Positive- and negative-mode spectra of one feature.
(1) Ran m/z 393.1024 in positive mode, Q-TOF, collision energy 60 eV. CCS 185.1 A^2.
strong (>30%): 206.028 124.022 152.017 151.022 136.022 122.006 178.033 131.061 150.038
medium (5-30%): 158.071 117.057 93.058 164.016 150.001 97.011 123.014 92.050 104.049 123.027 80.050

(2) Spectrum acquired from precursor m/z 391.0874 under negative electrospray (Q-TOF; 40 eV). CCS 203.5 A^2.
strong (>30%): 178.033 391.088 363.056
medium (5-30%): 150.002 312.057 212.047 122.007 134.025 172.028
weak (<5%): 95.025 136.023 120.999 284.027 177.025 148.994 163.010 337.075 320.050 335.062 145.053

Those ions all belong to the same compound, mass 392.0951 from 393.1024 as [M+H]+; 392.0947 from 391.0874 as [M-H]-.
Deduce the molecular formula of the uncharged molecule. C20H16N4O3S
What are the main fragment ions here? from the [M+H]+ precursor, 206.028 C10H8NO2S+, 152.017 C7H6NOS+, 151.022 C8H7OS+, 136.022 C7H6NS+, 124.022 C6H6NS+
Enter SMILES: c1cc(NC(=O)c2ccc3c(c2)NC(=O)CCS3)ccc1Oc1cnccn1
